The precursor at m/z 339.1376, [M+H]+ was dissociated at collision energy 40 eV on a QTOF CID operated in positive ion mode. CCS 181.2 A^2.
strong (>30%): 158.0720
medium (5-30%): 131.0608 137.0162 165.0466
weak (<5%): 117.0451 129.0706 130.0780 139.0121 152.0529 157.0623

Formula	C19H19ClN4
Smiles	Clc1ccc(C2(CNC(c3cccnc3)c3ncc[nH]3)CC2)cc1
